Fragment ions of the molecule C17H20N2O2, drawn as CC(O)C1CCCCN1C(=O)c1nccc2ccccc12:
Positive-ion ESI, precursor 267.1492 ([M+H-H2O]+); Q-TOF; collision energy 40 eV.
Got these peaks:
strong (>30%): 128.0508
medium (5-30%): 129.0584 146.0625
weak (<5%): 75.0255 110.0713 239.1562
Collision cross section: 162.3
